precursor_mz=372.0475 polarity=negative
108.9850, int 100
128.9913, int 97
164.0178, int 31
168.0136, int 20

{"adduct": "[M+HCOO]-", "neutral_mass": "327.0496", "formula": "C15H15ClFNO2S", "smiles": "Cc1ccc(NCc2ccc(Cl)c(F)c2)cc1S(C)(=O)=O", "instrument": "Bruker timsTOF Pro 2", "collision_energy": "60 eV", "ccs": "196.2"}
